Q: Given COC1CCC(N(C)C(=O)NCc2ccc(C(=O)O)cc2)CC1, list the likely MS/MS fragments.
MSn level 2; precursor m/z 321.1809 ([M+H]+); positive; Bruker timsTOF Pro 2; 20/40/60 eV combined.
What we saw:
moderate at m/z 107.0499 [C7H7O+]; 79.0550 [C6H7+].
intense at m/z 289.1553 [C16H21N2O3+]; 112.1129 [C7H14N+]; 321.1814 [C17H25N2O4+]; 135.0447 [C8H7O2+]; 81.0707 [C6H9+]; 209.0928 [C10H13N2O3+].
Ion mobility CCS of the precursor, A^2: 184.6
